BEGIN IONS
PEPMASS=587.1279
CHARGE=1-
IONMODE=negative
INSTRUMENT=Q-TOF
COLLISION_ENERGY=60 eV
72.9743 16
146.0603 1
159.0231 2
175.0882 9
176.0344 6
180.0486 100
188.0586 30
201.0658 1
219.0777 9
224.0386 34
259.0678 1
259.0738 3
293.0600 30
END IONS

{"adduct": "[2M-H]-", "formula": "C13H14N2O4S", "smiles": "O=C(CN1CSCC1=O)NCc1cccc(C(=O)O)c1"}
